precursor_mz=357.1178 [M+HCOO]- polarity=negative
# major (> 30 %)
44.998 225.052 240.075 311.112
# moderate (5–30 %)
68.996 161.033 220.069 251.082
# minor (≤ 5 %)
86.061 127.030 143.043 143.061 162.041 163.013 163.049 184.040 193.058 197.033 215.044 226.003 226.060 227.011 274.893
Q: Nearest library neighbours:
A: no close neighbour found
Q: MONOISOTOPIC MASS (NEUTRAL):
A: 312.1198
Q: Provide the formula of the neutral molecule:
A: C14H15F3N4O
Q: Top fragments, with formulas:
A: 311.112 C14H14F3N4O-; 240.075 C11H9F3N3-; 68.996 CF3-
Q: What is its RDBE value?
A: 8
Q: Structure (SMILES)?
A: CCNC(=O)CN(C)c1nc(C(F)(F)F)nc2ccccc12
Q: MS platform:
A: Orbitrap ID-X, MSn scans merged into one pseudo-MS2
Q: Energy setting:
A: stepped or merged NCE 15/20/40/60
